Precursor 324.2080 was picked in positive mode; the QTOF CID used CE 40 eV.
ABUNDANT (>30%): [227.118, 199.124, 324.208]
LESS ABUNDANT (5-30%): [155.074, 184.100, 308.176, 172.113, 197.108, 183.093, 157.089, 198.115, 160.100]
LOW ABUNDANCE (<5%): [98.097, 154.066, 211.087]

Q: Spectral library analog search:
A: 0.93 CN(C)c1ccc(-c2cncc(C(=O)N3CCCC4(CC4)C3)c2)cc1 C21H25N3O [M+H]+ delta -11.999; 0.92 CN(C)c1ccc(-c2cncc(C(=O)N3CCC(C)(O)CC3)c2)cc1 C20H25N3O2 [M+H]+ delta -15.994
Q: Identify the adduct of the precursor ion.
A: [M+H]+
Q: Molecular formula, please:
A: C20H25N3O
Q: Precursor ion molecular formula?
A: C20H26N3O+
Q: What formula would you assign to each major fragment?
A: 308.176 C19H22N3O+; 227.118 C14H15N2O+; 199.124 C13H15N2+; 198.115 C13H14N2+; 197.108 C13H13N2+; 184.100 C12H12N2+; 183.093 C12H11N2+; 155.074 C11H9N+
Q: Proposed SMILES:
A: CN(C)c1ccc(-c2cncc(C(=O)N3CCC(C)(C)C3)c2)cc1
Q: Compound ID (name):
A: 4-[5-(3,3-dimethylpyrrolidine-1-carbonyl)pyridin-3-yl]-N,N-dimethylaniline
